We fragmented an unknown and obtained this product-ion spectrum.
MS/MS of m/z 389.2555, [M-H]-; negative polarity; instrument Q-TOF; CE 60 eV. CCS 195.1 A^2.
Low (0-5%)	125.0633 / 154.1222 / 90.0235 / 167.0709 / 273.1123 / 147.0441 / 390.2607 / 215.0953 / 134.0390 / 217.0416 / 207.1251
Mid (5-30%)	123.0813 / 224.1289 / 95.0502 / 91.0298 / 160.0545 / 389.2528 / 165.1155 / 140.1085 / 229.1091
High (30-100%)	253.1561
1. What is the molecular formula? C21H34N4O3
2. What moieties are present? carboxylic acid; amide; tertiary amine; piperazine; pyrazole
3. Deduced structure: CC(C)(C)n1cc(CN2CCN(C(=O)CC3CCC(C(=O)O)CC3)CC2)cn1
4. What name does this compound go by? 4-(2-{4-[(1-tert-butyl-1H-pyrazol-4-yl)methyl]piperazin-1-yl}-2-oxoethyl)cyclohexane-1-carboxylic acid
